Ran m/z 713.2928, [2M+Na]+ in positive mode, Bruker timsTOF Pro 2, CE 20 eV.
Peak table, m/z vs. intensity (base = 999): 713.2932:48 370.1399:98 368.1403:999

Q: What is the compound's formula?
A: C18H23N3O2S
